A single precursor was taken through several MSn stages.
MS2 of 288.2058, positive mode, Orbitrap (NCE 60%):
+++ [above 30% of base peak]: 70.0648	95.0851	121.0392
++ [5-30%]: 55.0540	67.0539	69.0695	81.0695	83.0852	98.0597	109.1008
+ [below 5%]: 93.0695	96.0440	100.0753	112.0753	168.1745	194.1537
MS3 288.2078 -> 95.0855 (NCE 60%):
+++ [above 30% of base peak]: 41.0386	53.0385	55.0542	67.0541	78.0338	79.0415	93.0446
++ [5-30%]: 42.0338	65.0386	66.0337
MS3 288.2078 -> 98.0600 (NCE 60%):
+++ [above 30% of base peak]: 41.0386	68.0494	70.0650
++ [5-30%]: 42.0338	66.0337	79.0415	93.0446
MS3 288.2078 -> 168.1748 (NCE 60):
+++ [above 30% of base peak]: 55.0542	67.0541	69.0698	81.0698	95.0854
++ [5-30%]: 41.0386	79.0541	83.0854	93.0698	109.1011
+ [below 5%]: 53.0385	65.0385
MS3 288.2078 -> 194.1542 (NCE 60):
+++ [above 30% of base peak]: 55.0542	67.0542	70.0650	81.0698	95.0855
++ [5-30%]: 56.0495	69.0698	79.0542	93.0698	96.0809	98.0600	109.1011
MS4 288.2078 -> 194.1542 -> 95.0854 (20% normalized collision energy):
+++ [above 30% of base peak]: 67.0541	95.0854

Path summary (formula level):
C17H26N3O+ -(C10H15N3O)-> C7H11+
C17H26N3O+ -(C12H18N2)-> C5H8NO+
C17H26N3O+ -(C6H4N2O)-> C11H22N+
C17H26N3O+ -(C5H6N2)-> C12H20NO+ -(C5H9NO)-> C7H11+
{"adduct": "[M+H]+", "formula": "C17H25N3O", "smiles": "O=C(Nc1ccncc1)N1CCCC1CC1CCCCC1"}
